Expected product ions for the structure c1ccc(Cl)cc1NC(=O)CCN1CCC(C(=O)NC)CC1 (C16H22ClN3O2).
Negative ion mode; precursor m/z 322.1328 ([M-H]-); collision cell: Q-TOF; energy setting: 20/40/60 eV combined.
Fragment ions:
       m/z      Abund
---------------------
  126.0119         56
  138.0923         39
  139.0867          5
  141.1033         43
  180.0218         20
  322.1334        100
